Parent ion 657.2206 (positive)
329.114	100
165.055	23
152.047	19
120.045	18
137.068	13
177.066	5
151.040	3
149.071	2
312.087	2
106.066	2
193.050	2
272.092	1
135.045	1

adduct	[2M+H]+
formula	C17H16N2O5
fragments	329.114 C17H17N2O5+; 177.066 C9H9N2O2+; 165.055 C9H9O3+; 151.040 C8H7O3+; 120.045 C7H6NO+
rdbe	11
groups	amide; benzene ring
smiles	NC(=O)c1ccc(NC(=O)COc2ccc3c(c2)OCCO3)cc1
name	4-[2-(2,3-dihydro-1,4-benzodioxin-6-yloxy)acetamido]benzamide
instrument	Bruker timsTOF Pro 2
collision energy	stepped 20/40/60 eV
ccs	244.8
